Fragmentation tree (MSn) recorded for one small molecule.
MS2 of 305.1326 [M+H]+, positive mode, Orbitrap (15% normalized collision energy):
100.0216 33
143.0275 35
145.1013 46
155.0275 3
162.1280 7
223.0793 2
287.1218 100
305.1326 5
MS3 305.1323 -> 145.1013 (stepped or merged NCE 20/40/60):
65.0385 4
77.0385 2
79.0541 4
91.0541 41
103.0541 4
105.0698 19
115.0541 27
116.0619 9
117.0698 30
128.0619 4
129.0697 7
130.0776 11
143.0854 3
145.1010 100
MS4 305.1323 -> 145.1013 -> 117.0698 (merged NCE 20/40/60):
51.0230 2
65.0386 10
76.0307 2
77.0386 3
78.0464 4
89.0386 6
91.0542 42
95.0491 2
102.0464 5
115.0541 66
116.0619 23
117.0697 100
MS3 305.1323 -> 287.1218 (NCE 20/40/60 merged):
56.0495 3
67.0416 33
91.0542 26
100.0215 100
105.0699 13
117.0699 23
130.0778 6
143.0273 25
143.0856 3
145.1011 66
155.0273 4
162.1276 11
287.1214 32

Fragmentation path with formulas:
C16H21N2O2S+ -(C5H8N2O2S)-> C11H13+ -(C2H4)-> C9H9+
C16H21N2O2S+ -(H2O)-> C16H19N2OS+
Composition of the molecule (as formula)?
C16H20N2O2S
Top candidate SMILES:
CC(O)(CCc1ccccc1)CNC(=O)Nc1cccs1
